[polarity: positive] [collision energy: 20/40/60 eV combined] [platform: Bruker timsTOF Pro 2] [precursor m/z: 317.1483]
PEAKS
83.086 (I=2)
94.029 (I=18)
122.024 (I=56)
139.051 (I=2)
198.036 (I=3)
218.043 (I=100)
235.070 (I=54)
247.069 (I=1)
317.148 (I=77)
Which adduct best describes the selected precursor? [M+H]+. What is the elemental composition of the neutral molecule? C15H19F3N2O2. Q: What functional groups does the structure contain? amide, pyridine, trifluoromethyl. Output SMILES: c1ccnc(OC(C)C(F)(F)F)c1C(=O)NCC1(C)CCC1.
